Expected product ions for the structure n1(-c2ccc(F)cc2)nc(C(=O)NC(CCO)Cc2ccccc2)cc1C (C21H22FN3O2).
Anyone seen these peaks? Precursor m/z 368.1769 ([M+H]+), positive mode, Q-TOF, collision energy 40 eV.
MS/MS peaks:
mass/charge, Int., assignment
203.062, 1.000, C11H8FN2O+
131.086, 0.159, C10H11+
91.055, 0.082, C7H7+
160.044, 0.034, C9H5FN2+
202.078, 0.021, C11H9FN3+
Ion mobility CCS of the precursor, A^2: 189.7
